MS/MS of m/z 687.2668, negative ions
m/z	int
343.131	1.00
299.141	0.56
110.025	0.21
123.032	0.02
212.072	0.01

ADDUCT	[2M-H]-
NEUTRAL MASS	344.1372
FORMULA	C18H20N2O5
FRAGMENTS	343.131 C18H19N2O5-, 299.141 C17H19N2O3-, 110.025 C5H4NO2-
SMILES	O=C(O)c1coc(C(=O)NCC(c2ccccc2)N2CCOCC2)c1
NAME	5-{[2-(morpholin-4-yl)-2-phenylethyl]carbamoyl}furan-3-carboxylic acid
INSTRUMENT	Bruker timsTOF Pro 2
COLLISION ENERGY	20/40/60 eV combined
CCS	270.3
